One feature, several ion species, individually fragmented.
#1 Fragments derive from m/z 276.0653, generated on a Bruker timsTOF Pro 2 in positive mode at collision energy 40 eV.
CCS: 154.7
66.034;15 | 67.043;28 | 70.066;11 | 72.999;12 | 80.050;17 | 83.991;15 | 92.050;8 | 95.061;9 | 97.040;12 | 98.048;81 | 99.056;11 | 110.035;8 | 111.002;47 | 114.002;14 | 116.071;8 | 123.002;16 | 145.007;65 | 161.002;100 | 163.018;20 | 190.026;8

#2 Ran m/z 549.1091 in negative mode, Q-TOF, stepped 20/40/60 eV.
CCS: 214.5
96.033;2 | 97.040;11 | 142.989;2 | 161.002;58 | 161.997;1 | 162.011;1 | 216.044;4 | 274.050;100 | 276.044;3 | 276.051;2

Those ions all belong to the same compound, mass 275.0580 from 276.0653 as [M+H]+; 275.0582 from 549.1091 as [2M-H]-.
formula: C9H13N3O5S
fragments: from the [M+H]+ precursor, 163.018 C4H7N2O3S+, 161.002 C4H5N2O3S+, 145.007 C4H5N2O2S+, 98.048 C4H6N2O+, 67.043 C4H5N+
smiles: C=CCN(CC(=O)O)S(=O)(=O)c1c(N)noc1C
